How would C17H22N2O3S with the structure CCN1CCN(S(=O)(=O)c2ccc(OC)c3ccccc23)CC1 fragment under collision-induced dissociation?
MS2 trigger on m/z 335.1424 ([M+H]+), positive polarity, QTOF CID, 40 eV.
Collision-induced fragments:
* 70.065[4%] = C4H8N+
* 72.081[39%] = C4H10N+
* 84.081[6%] = C5H10N+
* 98.084[3%] = C5H10N2+
* 99.092[19%] = C5H11N2+
* 113.108[19%] = C6H13N2+
* 127.054[10%] = C10H7+
* 142.041[9%] = C10H6O+
* 145.065[10%] = C10H9O+
* 157.065[100%] = C11H9O+
* 173.060[91%]
* 221.027[3%] = C11H9O3S+
